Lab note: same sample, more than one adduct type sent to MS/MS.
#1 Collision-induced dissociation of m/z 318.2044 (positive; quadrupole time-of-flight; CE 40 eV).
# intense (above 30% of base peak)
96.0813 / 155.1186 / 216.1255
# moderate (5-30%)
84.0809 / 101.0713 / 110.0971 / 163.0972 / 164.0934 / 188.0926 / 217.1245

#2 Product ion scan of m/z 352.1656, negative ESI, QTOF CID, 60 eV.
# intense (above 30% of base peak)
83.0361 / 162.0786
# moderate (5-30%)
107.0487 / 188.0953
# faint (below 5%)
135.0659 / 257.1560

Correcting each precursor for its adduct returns 317.1971 from 318.2044 as [M+H]+, 317.1962 from 352.1656 as [M+Cl]-.
Anyone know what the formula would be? C15H23N7O
Major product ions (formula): from the [M+H]+ precursor, 216.1255 C11H14N5+; 164.0934 C7H10N5+; 155.1186 C8H15N2O+; 101.0713 C4H9N2O+; 96.0813 C6H10N+
2D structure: CCc1cc(NC2CCN(CC(=O)NC)CC2)n2ncnc2n1
